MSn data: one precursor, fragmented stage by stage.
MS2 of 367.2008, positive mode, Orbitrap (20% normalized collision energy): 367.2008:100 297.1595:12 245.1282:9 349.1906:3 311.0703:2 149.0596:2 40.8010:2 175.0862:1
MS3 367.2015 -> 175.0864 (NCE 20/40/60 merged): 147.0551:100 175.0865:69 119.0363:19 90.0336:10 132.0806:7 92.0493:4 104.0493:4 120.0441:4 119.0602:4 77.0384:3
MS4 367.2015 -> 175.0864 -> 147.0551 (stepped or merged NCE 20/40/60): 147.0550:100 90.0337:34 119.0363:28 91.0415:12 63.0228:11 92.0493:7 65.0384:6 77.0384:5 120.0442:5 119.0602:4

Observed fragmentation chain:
C22H27N2O3+ -(C12H16O2)-> C10H11N2O+ -(C2H4)-> C8H7N2O+
adduct: [M+H]+
formula: C22H26N2O3
smiles: C(C)Oc1ccc(C(=O)Nc2ccc3c(c2)N(C(=O)C(C)C)CCC3)cc1
